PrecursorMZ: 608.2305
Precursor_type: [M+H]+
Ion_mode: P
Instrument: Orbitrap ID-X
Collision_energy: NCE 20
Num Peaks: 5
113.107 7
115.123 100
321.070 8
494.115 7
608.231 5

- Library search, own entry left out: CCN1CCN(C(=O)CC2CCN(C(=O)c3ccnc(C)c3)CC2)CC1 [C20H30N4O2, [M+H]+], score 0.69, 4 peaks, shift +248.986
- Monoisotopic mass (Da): 607.2229
- Identify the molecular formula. C32H32F3N5O2S
- Elemental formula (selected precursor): C32H33F3N5O2S+
- How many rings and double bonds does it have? 18
- Which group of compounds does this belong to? Benzene and substituted derivatives / Anilides
- Structure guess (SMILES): CCN1CCN(Cc2ccc(NC(=O)c3ccc(C)c(NC(=O)c4cncc(-c5cccs5)c4)c3)cc2C(F)(F)F)CC1
- Name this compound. ALW-II-41-27
